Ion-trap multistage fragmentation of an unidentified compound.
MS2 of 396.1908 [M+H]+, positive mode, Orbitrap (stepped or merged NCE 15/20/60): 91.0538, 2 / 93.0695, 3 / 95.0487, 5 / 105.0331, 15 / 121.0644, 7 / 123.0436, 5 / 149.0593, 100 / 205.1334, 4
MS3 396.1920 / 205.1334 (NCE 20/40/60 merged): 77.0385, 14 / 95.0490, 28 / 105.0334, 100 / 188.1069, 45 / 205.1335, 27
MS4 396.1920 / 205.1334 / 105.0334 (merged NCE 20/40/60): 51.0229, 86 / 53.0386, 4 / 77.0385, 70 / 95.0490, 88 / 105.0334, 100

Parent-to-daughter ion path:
C22H26N3O4+, minus C10H9NO3 gives C12H17N2O+, minus C5H12N2 gives C7H5O+
Give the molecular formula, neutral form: C22H25N3O4
Molecular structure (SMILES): O=C(NCc1ccc2c(c1)OCCO2)NC1CCN(C(=O)c2ccccc2)CC1
